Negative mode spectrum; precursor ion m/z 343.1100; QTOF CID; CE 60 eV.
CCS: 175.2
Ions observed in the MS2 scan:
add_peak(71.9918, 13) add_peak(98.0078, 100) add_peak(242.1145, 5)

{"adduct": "[M-H]-", "neutral_mass": "344.1170", "formula": "C16H19F3N2OS", "smiles": "Cc1nscc1C(=O)NC12CC3CC(C1)CC(C(F)(F)F)(C3)C2"}
